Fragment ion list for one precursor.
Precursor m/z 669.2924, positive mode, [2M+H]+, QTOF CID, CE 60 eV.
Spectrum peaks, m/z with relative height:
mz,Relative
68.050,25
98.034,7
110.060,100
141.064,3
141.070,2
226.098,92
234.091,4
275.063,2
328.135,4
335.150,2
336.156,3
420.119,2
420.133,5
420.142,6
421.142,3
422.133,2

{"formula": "C19H18N4O2", "smiles": "Cc1noc(C)c1CNc1nnc(Cc2ccc3ccccc3c2)o1"}
